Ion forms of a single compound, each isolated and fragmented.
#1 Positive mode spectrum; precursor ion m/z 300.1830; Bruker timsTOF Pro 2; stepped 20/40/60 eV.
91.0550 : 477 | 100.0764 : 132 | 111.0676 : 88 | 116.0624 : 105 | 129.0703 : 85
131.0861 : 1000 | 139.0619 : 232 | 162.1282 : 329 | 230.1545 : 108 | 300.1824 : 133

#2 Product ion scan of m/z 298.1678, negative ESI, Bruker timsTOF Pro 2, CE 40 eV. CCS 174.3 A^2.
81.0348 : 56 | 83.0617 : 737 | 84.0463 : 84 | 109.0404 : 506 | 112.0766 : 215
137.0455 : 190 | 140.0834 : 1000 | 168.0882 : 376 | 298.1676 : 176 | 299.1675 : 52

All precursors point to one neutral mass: 299.1757 from 300.1830 as [M+H]+; 299.1751 from 298.1678 as [M-H]-.
Candidate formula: C16H21N5O
Formula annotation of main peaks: from the [M-H]- precursor, 168.0882 C6H10N5O-; 137.0455 C5H5N4O-; 112.0766 C6H10NO-; 84.0463 C4H6NO-; 81.0348 C5H5O-
Elucidated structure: CN(C(=O)CCCc1nnn[nH]1)C1CCc2ccccc2C1
Which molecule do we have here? N-methyl-N-(1,2,3,4-tetrahydronaphthalen-2-yl)-4-(1H-1,2,3,4-tetrazol-5-yl)butanamide
